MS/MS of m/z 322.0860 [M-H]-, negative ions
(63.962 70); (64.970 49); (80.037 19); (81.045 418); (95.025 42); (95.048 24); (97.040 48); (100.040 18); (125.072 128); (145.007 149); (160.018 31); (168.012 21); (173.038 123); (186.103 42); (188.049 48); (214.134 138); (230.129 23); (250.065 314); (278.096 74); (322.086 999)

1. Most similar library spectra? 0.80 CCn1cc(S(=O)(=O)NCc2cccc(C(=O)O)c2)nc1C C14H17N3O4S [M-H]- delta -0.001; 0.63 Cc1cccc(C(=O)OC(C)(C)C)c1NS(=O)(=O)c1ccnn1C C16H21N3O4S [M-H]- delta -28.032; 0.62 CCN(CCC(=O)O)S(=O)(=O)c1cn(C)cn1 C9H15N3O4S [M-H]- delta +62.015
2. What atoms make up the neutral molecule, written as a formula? C14H17N3O4S
3. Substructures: carboxylic acid; sulfonamide; benzene ring; imidazole
4. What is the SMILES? CCn1cc(S(=O)(=O)NCc2ccc(C(=O)O)cc2)nc1C
5. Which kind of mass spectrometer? Orbitrap ID-X
6. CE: stepped or merged NCE 20/30/60
